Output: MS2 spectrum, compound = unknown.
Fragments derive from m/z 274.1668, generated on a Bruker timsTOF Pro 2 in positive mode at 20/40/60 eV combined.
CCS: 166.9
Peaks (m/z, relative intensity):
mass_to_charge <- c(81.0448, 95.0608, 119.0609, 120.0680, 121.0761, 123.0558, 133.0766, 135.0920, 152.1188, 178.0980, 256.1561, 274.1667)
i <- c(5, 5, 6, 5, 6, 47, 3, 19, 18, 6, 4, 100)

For [M+H]+ the neutral molecule weighs 274.1668 - 1.0073 = 273.1595.
The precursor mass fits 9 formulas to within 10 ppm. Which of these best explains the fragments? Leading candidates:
C6H21ClFN9 +1.0 ppm, 77%
C14H19N5O +2.1 ppm, 100%
C11H20FN5O2 -2.1 ppm, 87%
C12H24N3O2P -4.0 ppm, 87%
C13H24ClN3O -4.6 ppm, 25%
Selected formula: C14H19N5O (error +2.1 ppm, RDBE 8).
Taking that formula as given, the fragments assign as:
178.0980 C9H12N3O+, loss of C5H8N2
152.1188 C8H14N3+, loss of C6H6N2O
135.0920 C8H11N2+, loss of C6H9N3O
123.0558 C6H7N2O+, loss of C8H13N3
121.0761 C7H9N2+, loss of C7H11N3O
Substructure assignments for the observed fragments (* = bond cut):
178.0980 *C(=O)NCC1CCc2nccn2C1
152.1188 *NCC1CCc2nccn2C1
135.0920 *CC1CCc2nccn2C1
123.0558 *C(=O)c1cc(CC)n[nH]1
Formula C14H19N5O - structure CCc1cc(C(=O)NCC2CCc3nccn3C2)[nH]n1.
